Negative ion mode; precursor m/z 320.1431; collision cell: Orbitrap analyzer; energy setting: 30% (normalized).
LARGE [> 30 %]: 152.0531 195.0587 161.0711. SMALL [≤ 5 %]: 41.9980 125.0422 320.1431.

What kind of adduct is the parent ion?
[M-H]-
Formula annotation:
C16H23N3O2S
Elucidated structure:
NC(=O)c1c(NC(=O)NC2CCCCC2)sc2c1CCCC2
